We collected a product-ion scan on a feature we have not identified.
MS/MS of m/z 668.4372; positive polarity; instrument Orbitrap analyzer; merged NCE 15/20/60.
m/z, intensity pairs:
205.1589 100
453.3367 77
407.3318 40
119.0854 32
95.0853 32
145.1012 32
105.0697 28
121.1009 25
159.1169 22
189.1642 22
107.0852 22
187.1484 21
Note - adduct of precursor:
[M+NH4]+
Determine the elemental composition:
C36H58O10
Biosynthetic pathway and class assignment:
Terpenoids; Triterpenoids
Detected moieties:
ester; alcohol; glycoside
Deduced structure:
CC1(C)CCC2(C(=O)OC3OC(CO)C(O)C(O)C3O)CCC3(C)C(=CCC4C5(C)CC(O)C(O)C(C)(CO)C5CCC43C)C2C1
Compound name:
Arjunglucoside II
